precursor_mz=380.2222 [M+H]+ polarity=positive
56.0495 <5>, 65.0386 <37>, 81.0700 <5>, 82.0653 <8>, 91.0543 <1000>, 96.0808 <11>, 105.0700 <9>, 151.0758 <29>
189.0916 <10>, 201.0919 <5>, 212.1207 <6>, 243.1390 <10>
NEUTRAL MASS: 379.2147
CANDIDATE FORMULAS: C15H31FN5O3P (+0.2 ppm), C24H29NO3 (+0.5 ppm), C17H35ClN3O2P (-1.6 ppm), C18H35Cl2N3O (-2.1 ppm); 20 CHNOPSFCl formulas within 5 ppm
FORMULA: C24H29NO3
PRECURSOR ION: C24H30NO3+
RDBE: 11
SMILES: COc1cc2c(cc1OC)C(=O)C(CC1CCN(Cc3ccccc3)CC1)C2
NAME: donepezil
INSTRUMENT: Orbitrap ID-X
COLLISION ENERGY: NCE 60
